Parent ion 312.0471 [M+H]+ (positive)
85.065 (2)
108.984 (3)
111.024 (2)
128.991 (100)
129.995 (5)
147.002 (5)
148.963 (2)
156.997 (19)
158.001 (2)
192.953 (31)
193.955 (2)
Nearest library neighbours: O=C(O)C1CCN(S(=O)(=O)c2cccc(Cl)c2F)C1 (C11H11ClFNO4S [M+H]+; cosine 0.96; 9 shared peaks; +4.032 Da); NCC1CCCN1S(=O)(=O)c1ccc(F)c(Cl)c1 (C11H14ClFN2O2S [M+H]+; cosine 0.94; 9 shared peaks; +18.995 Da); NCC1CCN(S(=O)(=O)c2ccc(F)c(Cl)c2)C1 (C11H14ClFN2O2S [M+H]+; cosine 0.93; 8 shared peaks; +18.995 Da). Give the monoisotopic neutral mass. 311.0394. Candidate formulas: C11H15ClFNO4S (+1.2 ppm), C8H16ClF2NO5S (-2.4 ppm), C15H6F5NO (+9.2 ppm); 74 CHNOPSFCl formulas within 10 ppm. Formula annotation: C11H15ClFNO4S. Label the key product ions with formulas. 192.953 C6H3ClFO2S+; 128.991 C6H3ClF+; 108.984 C6H2Cl+. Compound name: 2-[(3-chloro-5-fluorobenzenesulfonamido)methyl]-2-methylpropane-1,3-diol. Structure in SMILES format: CC(CO)(CO)CNS(=O)(=O)c1cc(F)cc(Cl)c1. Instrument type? Bruker timsTOF Pro 2. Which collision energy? 40 eV. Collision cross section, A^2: 166.0.
